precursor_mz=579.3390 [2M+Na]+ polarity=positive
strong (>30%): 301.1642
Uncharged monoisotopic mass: 278.1743
Q: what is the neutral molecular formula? C14H22N4O2
MS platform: Bruker timsTOF Pro 2
Collision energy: 20 eV
CCS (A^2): 255.7
